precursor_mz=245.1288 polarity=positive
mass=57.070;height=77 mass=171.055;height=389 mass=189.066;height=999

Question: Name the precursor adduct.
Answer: [M+H]+
Question: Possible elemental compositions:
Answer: C6H18ClFN6O (+0.2 ppm), C14H16N2O2 (+1.4 ppm), C9H19F3N2S (-2.4 ppm), C11H17FN2O3 (-3.3 ppm), C11H20ClF3 (+3.9 ppm); 7 CHNOPSFCl formulas within 5 ppm
Question: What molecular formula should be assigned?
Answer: C14H16N2O2
Question: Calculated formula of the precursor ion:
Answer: C14H17N2O2+
Question: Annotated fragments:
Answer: 189.066 C10H9N2O2+; 171.055 C10H7N2O+; 57.070 C4H9+
Question: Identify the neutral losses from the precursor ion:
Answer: C4H8 (butene) to 189.066
Question: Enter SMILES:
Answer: CC(C)(C)n1ncc(C(=O)O)c1-c1ccccc1
Question: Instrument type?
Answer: Orbitrap ID-X
Question: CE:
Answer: NCE 20
